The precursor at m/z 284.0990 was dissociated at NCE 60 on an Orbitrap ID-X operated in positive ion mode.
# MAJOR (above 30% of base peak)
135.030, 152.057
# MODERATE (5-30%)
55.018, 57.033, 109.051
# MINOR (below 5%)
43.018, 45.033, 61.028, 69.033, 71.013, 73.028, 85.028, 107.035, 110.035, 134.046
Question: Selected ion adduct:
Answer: [M+H]+
Question: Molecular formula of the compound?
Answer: C10H13N5O5
Question: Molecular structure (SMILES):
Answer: Nc1[nH]c(=O)nc2c1ncn2C1OC(CO)C(O)C1O
Question: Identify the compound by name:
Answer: isoguanosine
